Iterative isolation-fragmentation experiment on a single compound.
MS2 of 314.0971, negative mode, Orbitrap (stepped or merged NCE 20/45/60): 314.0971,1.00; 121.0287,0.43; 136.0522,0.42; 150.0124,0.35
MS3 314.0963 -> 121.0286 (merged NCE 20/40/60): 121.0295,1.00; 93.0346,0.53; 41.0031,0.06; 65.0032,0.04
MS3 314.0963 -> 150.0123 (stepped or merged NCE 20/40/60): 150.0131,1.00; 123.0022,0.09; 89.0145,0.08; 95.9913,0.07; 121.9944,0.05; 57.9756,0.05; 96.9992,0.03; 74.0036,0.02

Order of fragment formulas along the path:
C16H16N3O2S- -(C9H11N3S)-> C7H5O2-
C16H16N3O2S- -(C10H12O2)-> C6H4N3S-
What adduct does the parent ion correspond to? [M-H]-. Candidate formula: C16H17N3O2S. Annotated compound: N-[2-(3,4-dimethoxyphenyl)ethyl]thieno[2,3-d]pyrimidin-4-amine. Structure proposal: COc1ccc(CCNc2ncnc3sccc23)cc1OC.
